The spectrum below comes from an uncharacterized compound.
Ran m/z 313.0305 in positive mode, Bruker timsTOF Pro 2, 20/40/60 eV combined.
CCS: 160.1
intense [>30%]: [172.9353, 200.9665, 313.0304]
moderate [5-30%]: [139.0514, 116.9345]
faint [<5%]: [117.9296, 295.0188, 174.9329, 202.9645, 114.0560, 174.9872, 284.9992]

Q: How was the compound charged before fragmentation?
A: [M+H]+
Q: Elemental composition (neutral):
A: C11H13BrN4O2
Q: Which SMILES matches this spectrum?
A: CCc1cnc(NC(=O)c2c(Br)cnn2CC)o1
Q: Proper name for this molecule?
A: 4-bromo-1-ethyl-N-(5-ethyl-1,3-oxazol-2-yl)-1H-pyrazole-5-carboxamide
